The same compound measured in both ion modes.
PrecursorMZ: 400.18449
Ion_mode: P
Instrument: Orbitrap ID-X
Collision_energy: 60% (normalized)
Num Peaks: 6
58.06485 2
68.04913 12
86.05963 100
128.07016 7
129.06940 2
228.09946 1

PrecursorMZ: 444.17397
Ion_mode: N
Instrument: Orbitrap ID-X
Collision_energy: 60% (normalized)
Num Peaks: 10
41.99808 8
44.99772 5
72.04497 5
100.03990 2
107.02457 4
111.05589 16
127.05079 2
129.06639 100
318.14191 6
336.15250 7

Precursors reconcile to 399.1772 from 400.18449 as [M+H]+; 399.1758 from 444.17397 as [M+HCOO]-.
1. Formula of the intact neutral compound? C19H24F3N3O3
2. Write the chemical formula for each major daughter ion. from the [M+H]+ precursor, 128.07016 C6H10NO2+, 86.05963 C4H8NO+, 68.04913 C4H6N+
3. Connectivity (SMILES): CC(=O)N1CC(O)CC1C(=O)NC1CN(CC(F)(F)F)CC1c1ccccc1
